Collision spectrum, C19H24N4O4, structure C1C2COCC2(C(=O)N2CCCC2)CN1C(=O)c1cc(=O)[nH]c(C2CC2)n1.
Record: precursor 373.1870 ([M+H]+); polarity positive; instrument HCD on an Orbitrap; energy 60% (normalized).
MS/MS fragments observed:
55.054=4 [C4H7+]  67.054=8 [C5H7+]  68.013=4 [C3H2NO+]  68.050=100 [C4H6N+]  70.065=2 [C4H8N+]  81.034=3 [C5H5O+]  83.049=8 [C5H7O+]  84.081=6 [C5H10N+]  94.065=7 [C6H8N+]  95.049=3 [C6H7O+]  112.076=5 [C6H10NO+]  135.056=48 [C7H7N2O+]  153.067=3 [C7H9N2O2+]  181.062=13 [C8H9N2O3+]  192.078=9 [C9H10N3O2+]  274.120=3 [C14H16N3O3+]
